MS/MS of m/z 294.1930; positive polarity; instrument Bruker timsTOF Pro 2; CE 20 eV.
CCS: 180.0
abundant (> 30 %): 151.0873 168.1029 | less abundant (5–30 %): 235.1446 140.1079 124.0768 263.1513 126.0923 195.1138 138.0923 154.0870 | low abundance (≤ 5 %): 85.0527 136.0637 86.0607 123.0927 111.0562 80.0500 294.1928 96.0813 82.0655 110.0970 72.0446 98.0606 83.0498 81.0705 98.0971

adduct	[M+H]+
formula	C14H23N5O2
groups	amide; secondary amine; morpholine
smiles	CNC(C)c1cn(CC(=O)N2CCOCC2C2CC2)nn1
